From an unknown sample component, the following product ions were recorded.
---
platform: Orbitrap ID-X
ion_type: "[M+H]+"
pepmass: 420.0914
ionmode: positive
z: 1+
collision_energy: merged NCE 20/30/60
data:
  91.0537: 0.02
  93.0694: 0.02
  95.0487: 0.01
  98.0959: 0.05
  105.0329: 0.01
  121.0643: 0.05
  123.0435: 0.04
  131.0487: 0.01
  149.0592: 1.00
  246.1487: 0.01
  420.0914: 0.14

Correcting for [M+H]+, the parent compound comes out at 420.0914 - 1.0073 = 419.0841 Da.
Allowing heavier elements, C19H22BrN3O3 fits at -0.8 ppm (RDBE 10).
Peak-by-peak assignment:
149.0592 C9H9O2+, loss of C10H14BrN3O
123.0435 C7H7O2+, loss of C12H16BrN3O
121.0643 C8H9O+, loss of C11H14BrN3O2
98.0959 C6H12N+, loss of C13H11BrN2O3
Fragments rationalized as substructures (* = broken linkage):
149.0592 *Cc1ccc2c(c1)OCCO2
It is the C19H22BrN3O3 compound drawn as Brc1cnc(OCC2CCCN(Cc3ccc4c(c3)OCCO4)C2)nc1.
